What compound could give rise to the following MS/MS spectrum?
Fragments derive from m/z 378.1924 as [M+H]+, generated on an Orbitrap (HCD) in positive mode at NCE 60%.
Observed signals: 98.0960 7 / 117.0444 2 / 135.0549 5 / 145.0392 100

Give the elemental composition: C21H23N5O2. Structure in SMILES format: c12ccc(C(=O)N3CCC(Cn4nc5c(cc4=O)CCC5)CC3)cc1[nH]cn2. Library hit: 2-{[1-(1H-1,3-benzodiazole-5-carbonyl)piperidin-4-yl]methyl}-2H,3H,5H,6H,7H-cyclopenta[c]pyridazin-3-one.
